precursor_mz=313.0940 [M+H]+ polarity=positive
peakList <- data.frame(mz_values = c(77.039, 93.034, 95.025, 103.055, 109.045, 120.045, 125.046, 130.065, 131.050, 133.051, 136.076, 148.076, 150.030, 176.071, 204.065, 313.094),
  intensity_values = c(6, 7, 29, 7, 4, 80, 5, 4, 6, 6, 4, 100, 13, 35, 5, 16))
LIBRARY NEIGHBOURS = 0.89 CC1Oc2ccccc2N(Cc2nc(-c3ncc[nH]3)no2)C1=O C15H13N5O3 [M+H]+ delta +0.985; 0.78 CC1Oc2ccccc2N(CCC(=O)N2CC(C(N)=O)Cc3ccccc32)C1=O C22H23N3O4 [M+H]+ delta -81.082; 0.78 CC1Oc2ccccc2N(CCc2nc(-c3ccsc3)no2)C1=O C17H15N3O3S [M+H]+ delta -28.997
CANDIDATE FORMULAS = C15H18ClFN2S (+1.3 ppm), C15H12N4O4 (+2.8 ppm), C8H17FN6O2S2 (+9.2 ppm); 56 CHNOPSFCl formulas within 10 ppm
FORMULA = C15H12N4O4
DIAGNOSTIC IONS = 77.039 = phenyl
SMILES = CC1Oc2ccccc2N(Cc2nc(-c3cocn3)no2)C1=O
INSTRUMENT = Bruker timsTOF Pro 2
COLLISION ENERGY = 20/40/60 eV combined
